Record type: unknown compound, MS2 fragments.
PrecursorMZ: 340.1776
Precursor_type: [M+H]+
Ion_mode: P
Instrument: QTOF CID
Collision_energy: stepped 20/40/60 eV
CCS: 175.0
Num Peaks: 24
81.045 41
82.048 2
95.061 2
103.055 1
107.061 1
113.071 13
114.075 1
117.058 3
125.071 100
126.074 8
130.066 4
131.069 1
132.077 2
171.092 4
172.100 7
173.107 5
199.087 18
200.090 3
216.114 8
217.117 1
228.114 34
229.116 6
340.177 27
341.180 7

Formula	C18H21N5O2
Smiles	Cc1cc(C)n(-c2ccc(C(=O)NCc3cnn(CCO)c3)cc2)n1
